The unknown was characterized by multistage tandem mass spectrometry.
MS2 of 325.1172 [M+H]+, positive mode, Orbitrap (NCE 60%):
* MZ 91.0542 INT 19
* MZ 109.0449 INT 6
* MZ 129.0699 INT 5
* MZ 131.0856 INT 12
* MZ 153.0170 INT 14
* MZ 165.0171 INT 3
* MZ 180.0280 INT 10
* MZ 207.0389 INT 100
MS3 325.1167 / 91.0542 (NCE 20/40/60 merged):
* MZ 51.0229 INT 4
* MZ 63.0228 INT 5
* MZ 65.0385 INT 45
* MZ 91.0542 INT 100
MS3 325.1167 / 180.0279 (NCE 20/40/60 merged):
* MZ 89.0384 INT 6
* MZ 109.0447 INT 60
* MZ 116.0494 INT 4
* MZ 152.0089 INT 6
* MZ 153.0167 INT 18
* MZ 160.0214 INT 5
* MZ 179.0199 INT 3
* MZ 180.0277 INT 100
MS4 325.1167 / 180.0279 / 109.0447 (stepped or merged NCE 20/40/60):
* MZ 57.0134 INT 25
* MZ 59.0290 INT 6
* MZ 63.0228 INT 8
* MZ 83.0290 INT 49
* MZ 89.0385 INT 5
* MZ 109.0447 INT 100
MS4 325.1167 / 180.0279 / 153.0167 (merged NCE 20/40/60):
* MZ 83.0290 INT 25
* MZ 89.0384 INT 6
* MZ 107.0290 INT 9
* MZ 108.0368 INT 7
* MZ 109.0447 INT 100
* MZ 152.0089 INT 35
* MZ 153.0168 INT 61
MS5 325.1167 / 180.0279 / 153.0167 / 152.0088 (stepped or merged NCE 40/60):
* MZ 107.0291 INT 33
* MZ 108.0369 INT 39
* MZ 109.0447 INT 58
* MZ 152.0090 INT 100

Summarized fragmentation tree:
C19H18FN2S+, minus C12H11FN2S gives C7H7+
C19H18FN2S+, minus C10H11N gives C9H7FNS+, minus CHN gives C8H6FS+, minus H gives C8H5FS+
{"formula": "C19H17FN2S", "smiles": "Fc1ccc(-c2csc(N3CCC(c4ccccc4)C3)n2)cc1"}
